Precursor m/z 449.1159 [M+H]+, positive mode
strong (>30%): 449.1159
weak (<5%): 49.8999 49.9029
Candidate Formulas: C19H21ClN6O3S (+0.4 ppm), C14H26FN2O9PS (+1.2 ppm), C32H16O3 (-2.9 ppm), C11H24F3N2O11P (+3.7 ppm), C15H27F2N2O5PS2 (+4.3 ppm); 168 CHNOPSFCl formulas within 5 ppm
Formula: C19H21ClN6O3S
Instrument: Orbitrap ID-X
Collision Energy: NCE 20
